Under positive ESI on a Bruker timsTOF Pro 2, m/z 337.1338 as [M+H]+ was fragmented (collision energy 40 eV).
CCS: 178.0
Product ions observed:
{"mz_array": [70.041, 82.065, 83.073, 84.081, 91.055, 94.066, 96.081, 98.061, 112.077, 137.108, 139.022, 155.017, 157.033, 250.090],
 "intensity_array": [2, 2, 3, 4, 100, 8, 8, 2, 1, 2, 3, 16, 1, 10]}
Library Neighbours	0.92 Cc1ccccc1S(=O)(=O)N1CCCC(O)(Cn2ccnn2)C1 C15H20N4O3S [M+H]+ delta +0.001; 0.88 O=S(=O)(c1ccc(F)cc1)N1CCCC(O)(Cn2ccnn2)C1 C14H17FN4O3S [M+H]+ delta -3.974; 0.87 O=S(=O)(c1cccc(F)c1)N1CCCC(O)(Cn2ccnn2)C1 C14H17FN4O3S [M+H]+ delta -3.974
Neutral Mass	336.1256
Formula	C15H20N4O3S
Fragments	250.090 C13H16NO2S+, 155.017 C7H7O2S+, 96.081 C6H10N+, 94.066 C6H8N+, 91.055 C7H7+
Diagnostic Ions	84.081 = tetrahydropyridinium (piperidine type)
Name	1-(3-methylbenzenesulfonyl)-3-[(1H-1,2,3-triazol-1-yl)methyl]piperidin-3-ol
Smiles	Cc1cccc(S(=O)(=O)N2CCCC(O)(Cn3ccnn3)C2)c1
